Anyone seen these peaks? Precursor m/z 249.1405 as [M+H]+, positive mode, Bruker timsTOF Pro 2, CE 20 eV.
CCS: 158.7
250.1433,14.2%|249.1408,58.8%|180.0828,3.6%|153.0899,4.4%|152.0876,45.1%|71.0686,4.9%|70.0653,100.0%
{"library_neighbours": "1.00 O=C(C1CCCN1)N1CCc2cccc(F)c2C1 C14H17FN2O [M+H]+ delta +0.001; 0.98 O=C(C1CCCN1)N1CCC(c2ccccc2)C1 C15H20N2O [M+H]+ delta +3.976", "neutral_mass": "248.1325", "formula": "C14H17FN2O", "diagnostic_ions": "70.0653 = pyrrolinium (proline/pyrrolidine immonium)", "smiles": "O=C(C1CCCN1)N1CCc2cc(F)ccc2C1"}
